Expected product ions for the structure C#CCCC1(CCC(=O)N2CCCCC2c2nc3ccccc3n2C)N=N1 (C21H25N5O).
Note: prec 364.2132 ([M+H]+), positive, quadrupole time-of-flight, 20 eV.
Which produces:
**short** 242.1292; 70.0659; 190.1234; 318.1970
**medium** 216.1499; 84.0815; 199.1236; 147.0922; 253.1342; 364.2139; 204.1389
**tall** 133.0766; 336.2077
